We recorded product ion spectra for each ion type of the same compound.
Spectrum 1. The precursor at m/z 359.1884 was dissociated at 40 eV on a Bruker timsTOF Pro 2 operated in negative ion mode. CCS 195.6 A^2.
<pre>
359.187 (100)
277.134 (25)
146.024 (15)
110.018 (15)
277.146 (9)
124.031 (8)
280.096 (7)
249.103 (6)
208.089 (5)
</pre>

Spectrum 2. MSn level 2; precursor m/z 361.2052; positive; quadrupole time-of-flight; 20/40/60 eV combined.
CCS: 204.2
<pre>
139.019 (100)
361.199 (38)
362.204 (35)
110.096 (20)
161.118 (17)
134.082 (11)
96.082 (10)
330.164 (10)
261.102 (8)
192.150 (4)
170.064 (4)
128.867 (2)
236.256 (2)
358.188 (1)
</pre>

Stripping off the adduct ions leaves 360.1957 from 359.1884 as [M-H]-; 360.1979 from 361.2052 as [M+H]+.
FORMULA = C19H25FN4O2
FRAGMENTS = from the [M-H]- precursor, 280.096 C15H12N4O2-, 277.146 C17H17N4-, 146.024 C8H4NO2-
SMILES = CN(CC1CCCN(C)C1c1ccnn1C)C(=O)c1ccc(O)cc1F
